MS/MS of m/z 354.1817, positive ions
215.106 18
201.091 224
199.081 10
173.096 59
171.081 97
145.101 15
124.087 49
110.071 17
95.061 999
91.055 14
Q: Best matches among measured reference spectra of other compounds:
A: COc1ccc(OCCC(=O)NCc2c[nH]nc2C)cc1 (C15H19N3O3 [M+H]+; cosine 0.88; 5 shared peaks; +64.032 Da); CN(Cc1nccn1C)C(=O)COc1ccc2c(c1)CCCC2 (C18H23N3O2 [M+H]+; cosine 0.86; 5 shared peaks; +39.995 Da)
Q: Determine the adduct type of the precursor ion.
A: [M+H]+
Q: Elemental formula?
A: C20H23N3O3
Q: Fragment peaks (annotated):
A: 201.091 C13H13O2+, 171.081 C12H11O+, 95.061 C5H7N2+
Q: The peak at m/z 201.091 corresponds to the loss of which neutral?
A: C7H11N3O
Q: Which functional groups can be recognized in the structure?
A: amide; benzene ring; furan; pyrazole
Q: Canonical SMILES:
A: CN(Cc1cnn(C)c1)C(=O)COc1ccc2oc3c(c2c1)CCCC3
Q: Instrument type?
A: Bruker timsTOF Pro 2
Q: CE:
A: 40 eV
Q: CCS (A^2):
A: 175.2
